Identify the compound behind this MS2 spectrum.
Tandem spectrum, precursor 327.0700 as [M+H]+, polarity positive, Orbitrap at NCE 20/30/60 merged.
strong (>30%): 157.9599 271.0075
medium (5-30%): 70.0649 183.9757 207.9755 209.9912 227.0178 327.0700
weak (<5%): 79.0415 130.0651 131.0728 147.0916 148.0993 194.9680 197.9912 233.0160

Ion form [M+H]+; neutral M computed as 327.0700 - 1.0073 = 326.0627.
Allowing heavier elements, C14H19BrN2O2 fits at -0.8 ppm (RDBE 6).
Consistent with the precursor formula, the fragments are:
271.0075 C10H12BrN2O2+, loss of butene (C4H8)
227.0178 C9H12BrN2+, loss of C5H8O2 (Boc group as isobutene + CO2)
209.9912 C9H9BrN+, loss of C5H11NO2
207.9755 C9H7BrN+, loss of C5H13NO2
183.9757 C7H7BrN+, loss of C7H13NO2
157.9599 C5H5BrN+, loss of C9H15NO2
70.0649 C4H8N+, loss of C10H12BrNO2; pyrrolinium (proline/pyrrolidine immonium)
Hence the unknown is CC(C)(C)OC(=O)N1CCCC1c1cncc(Br)c1, corresponding to C14H19BrN2O2.
